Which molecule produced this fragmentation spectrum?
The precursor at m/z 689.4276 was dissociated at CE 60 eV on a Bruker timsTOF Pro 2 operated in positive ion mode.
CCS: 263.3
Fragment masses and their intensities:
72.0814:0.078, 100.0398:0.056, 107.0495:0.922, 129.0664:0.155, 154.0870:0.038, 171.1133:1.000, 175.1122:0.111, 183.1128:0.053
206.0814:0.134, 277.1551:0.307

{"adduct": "[2M+H]+", "formula": "C20H28N2O3", "smiles": "CC(C)N1CC(C(=O)NCc2ccccc2OC2CCCC2)CC1=O"}
